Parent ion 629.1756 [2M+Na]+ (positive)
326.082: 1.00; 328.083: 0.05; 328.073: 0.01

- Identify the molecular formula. C16H17NO3S
- Instrument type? Bruker timsTOF Pro 2
- CE: 20/40/60 eV combined
- CCS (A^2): 244.7
